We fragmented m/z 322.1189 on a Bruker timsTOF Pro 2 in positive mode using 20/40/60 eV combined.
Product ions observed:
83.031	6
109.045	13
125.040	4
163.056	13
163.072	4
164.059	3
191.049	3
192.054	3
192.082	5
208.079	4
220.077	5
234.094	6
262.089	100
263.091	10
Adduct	[M+H]+
Precursor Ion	C15H17FN3O4+
Fragments	262.089 C14H13FNO3+; 163.056 C10H8FO+; 109.045 C7H6F+
Diagnostic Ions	109.045 = fluorobenzyl
Formula	C15H16FN3O4
Smiles	NC(=O)NC(=O)CCN1C(=O)CC(Cc2ccc(F)cc2)C1=O
Name	(3-{3-[(4-fluorophenyl)methyl]-2,5-dioxopyrrolidin-1-yl}propanoyl)urea
